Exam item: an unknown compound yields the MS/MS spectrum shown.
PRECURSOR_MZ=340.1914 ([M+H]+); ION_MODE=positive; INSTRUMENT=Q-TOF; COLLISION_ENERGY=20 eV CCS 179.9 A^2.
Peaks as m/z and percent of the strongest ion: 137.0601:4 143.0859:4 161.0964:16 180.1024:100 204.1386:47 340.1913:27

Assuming [M+H]+, what neutral mass results? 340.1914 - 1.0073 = 339.1841 Da.
For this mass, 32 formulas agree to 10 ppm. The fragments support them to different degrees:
C18H26FNO4 -1.4 ppm, 100%
C21H25NO3 +2.0 ppm, 100%
C16H26ClN5O +4.5 ppm, 100%
C15H26N5O2P +5.0 ppm, 100%
Rather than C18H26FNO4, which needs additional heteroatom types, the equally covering C21H25NO3 is selected (+2.0 ppm, RDBE 10).
Key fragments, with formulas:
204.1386 C13H18NO+, loss of C8H8O2
180.1024 C10H14NO2+, loss of C11H12O
161.0964 C11H13O+, loss of C10H13NO2
143.0859 C11H11+, loss of C10H15NO3
137.0601 C8H9O2+, loss of C13H17NO
Pieces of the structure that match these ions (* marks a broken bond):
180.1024 *N1CCOc2c(cccc2OC)C1
161.0964 *C(=O)CCC(C)c1ccccc1
So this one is 1-(9-methoxy-2,3,4,5-tetrahydro-1,4-benzoxazepin-4-yl)-4-phenylpentan-1-one, C21H25NO3, with SMILES CC(CCC(=O)N1CCOc2c(cccc2OC)C1)c1ccccc1.
The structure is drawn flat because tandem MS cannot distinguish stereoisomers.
